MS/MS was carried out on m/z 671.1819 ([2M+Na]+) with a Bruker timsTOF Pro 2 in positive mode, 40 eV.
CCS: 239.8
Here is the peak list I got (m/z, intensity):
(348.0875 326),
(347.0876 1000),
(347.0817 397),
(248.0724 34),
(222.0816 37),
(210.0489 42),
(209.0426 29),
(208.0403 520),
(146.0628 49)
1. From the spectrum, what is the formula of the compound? C15H20N2O2S2
2. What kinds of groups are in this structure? sulfonamide; benzene ring; thiazole
3. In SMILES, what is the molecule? Cc1cccc(CS(=O)(=O)NC(C)(C)c2nc(C)cs2)c1
